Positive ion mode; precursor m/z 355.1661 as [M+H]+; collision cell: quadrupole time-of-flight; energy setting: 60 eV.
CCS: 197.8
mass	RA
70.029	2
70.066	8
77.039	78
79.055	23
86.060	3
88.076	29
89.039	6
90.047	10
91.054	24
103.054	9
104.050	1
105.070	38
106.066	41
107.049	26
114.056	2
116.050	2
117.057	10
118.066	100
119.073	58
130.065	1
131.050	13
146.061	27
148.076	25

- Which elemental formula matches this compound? C20H22N2O4
- What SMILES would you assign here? O=C(COc1ccccc1)Nc1ccc(CC(=O)N2CCOCC2)cc1
